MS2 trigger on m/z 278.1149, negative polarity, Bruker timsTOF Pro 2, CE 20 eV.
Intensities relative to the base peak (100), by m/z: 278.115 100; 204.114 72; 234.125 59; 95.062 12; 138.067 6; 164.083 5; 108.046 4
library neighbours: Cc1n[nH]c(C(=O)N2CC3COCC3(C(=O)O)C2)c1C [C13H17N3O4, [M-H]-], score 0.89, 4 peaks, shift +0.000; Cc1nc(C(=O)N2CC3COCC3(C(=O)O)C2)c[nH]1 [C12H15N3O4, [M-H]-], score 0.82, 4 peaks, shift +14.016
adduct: [M-H]-
neutral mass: 279.1219
formula: C13H17N3O4
fragments: 234.125 C12H16N3O2-; 204.114 C11H14N3O-; 164.083 C8H10N3O-; 138.067 C6H8N3O-; 108.046 C6H6NO-; 95.062 C5H7N2-
rdbe: 7
groups: carboxylic acid; amide; pyrrolidine; pyrazole
smiles: n1cc(C)c(C(=O)N2CC3COCC3(C(=O)O)C2)n1C
